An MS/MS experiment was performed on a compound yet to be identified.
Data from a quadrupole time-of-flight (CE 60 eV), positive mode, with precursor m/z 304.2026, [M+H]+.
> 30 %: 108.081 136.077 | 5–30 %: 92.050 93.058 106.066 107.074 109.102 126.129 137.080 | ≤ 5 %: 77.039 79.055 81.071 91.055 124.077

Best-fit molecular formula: C17H25N3O2. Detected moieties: urea; pyridine; piperidine. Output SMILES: N1(C(=O)NCc2ccc(C)n(C)c2=O)CC2CCCC(C2)C1.
